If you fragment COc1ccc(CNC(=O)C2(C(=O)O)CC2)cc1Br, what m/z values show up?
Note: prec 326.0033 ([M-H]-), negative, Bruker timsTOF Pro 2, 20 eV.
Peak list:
78.9179 89 Br-
173.0847 7 C11H11NO-
174.0923 31 C11H12NO-
202.0861 12 C12H12NO2-
282.0132 8 C12H13BrNO2-
326.0029 100 C13H13BrNO4-
CCS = 185.1
